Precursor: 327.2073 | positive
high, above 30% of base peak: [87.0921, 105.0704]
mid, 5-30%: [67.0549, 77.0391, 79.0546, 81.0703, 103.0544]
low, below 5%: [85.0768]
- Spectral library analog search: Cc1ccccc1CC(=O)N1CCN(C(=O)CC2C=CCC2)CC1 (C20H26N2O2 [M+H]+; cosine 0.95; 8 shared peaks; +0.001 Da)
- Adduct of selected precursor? [M+H]+
- What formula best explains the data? C20H26N2O2
- Structure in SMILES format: Cc1ccc(CC(=O)N2CCN(C(=O)CC3C=CCC3)CC2)cc1
- MS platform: Bruker timsTOF Pro 2
- CE: 60 eV
- Collision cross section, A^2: 183.4
